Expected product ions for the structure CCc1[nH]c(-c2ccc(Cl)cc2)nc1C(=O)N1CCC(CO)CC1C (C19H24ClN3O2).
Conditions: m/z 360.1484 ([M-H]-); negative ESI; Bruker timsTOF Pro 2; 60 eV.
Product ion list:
| MZ | I(rel) |
| ----- | ----- |
| 168.070 | 3 |
| 190.030 | 24 |
| 196.065 | 5 |
| 203.038 | 100 |
| 205.054 | 33 |
| 225.092 | 4 |
| 260.060 | 4 |
